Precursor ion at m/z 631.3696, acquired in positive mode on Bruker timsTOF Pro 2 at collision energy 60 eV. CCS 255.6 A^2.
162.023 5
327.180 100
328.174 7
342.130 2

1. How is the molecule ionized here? [2M+Na]+
2. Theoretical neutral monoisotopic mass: 304.1899
3. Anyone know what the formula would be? C16H24N4O2
